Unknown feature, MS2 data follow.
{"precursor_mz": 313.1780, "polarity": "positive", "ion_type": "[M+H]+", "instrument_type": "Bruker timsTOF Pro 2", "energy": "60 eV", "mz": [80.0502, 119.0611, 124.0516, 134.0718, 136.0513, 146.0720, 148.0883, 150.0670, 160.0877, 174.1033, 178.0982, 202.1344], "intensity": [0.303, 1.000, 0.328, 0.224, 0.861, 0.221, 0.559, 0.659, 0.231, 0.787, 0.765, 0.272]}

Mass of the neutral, [M+H]+ basis: 313.1780 - 1.0073 = 312.1707 Da
Searched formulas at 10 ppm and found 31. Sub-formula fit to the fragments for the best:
C13H21FN6O2 -0.9 ppm, 100%
C14H25N4O2P -2.5 ppm, 100%
C16H20N6O +2.8 ppm, 100%
Candidate C16H20N6O preferred (+2.8 ppm, RDBE 10); candidates such as C13H21FN6O2 achieve the same coverage only with more heteroatom kinds.
Annotated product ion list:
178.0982 C9H12N3O+, loss of C7H9N3
174.1033 C10H12N3+, loss of C6H9N3O
150.0670 C7H8N3O+, loss of C9H13N3
136.0513 C6H6N3O+, loss of C10H15N3
119.0611 C7H7N2+, loss of C9H14N4O
Confirmed: O=c1[nH]ccnc1N1CCCC(Nc2ccnc(C3CC3)n2)C1 (C16H20N6O).
